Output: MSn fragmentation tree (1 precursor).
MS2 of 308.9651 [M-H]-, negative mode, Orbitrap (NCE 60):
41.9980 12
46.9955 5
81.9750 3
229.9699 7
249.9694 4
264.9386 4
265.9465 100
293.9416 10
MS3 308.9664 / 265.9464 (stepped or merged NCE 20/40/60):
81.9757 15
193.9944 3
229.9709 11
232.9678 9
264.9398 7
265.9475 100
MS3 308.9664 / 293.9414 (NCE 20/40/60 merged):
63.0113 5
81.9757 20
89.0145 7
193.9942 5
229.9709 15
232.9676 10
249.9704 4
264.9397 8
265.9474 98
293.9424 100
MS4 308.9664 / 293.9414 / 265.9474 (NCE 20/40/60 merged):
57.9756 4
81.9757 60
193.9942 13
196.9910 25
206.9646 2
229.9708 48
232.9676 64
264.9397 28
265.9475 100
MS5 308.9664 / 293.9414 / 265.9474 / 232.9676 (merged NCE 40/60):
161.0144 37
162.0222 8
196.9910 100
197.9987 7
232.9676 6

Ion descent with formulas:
C13H7Cl2N2OS-, minus C2H3O gives C11H4Cl2N2S-
C13H7Cl2N2OS-, minus CH3 gives C12H4Cl2N2OS-, minus CO gives C11H4Cl2N2S-, minus HS gives C11H3Cl2N2-
Q: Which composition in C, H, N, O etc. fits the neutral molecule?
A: C13H8Cl2N2OS
Q: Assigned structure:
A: CSc1cc(-c2ccc(Cl)cc2Cl)[nH]c(=O)c1C#N
